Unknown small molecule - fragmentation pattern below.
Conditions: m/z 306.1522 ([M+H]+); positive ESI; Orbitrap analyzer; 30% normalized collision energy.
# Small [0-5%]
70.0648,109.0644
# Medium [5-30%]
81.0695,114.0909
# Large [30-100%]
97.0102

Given [M+H]+, one obtains M = 306.1522 - 1.0073 = 305.1449 Da.
Within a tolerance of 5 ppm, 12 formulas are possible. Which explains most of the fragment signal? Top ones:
C17H23NO2S -0.1 ppm, 100%
C10H23N7S2 -2.3 ppm, 81%
C14H21F2NO4 +3.5 ppm, 100%
C14H24FNO3S -3.8 ppm, 100%
C10H20FN7OS +5.0 ppm, 100%
The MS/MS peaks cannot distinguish C17H23NO2S from C14H21F2NO4. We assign C17H23NO2S (-0.1 ppm error, RDBE 7).
Proposed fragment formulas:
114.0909 C6H12NO+, loss of C11H12OS
97.0102 C5H5S+, loss of C12H19NO2
81.0695 C6H9+, loss of C11H15NO2S
70.0648 C4H8N+, loss of C13H16O2S
Cleaved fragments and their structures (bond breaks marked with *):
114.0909 *CN(*)C1CCOCC1
97.0102 *Cc1cccs1
81.0695 *C1CC=CCC1
Assigned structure O=C(C1CC=CCC1)N(Cc1cccs1)C1CCOCC1; molecular formula C17H23NO2S.
